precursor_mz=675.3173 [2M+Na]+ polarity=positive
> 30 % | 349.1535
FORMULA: C19H22N2O3
PRECURSOR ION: C38H44N4NaO6+
INSTRUMENT: Bruker timsTOF Pro 2
COLLISION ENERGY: 20/40/60 eV combined
CCS: 267.7
